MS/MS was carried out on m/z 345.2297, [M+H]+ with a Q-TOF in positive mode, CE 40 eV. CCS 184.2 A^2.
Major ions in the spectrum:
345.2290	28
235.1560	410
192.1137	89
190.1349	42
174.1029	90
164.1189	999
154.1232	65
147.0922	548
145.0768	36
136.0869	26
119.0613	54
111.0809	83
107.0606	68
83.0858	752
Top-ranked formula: C19H28N4O2. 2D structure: CC(NC(=O)C1CCCCC1)C(=O)NC1CCN(c2ccccn2)C1. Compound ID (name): 2-(cyclohexylformamido)-N-[1-(pyridin-2-yl)pyrrolidin-3-yl]propanamide.
